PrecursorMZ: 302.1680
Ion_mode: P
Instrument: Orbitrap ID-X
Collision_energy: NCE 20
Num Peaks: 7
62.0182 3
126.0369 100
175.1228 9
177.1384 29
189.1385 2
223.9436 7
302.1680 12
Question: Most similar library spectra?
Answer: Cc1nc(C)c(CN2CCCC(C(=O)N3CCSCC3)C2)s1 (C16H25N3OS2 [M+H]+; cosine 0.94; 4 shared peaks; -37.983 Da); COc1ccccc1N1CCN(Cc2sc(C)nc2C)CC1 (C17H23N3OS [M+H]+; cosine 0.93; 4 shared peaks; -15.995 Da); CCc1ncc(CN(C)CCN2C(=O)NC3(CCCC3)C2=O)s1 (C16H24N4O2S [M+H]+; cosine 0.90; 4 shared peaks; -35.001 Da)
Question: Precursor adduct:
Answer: [M+H]+
Question: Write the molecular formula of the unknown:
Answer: C17H23N3S
Question: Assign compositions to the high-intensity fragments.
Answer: 177.1384 C11H17N2+, 175.1228 C11H15N2+, 126.0369 C6H8NS+
Question: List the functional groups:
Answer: tertiary amine, benzene ring, piperazine, thiazole
Question: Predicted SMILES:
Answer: c1(C)nc(C)sc1CN1CCN(Cc2ccccc2)CC1
Question: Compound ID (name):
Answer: 1-benzyl-4-[(2,4-dimethyl-1,3-thiazol-5-yl)methyl]piperazine
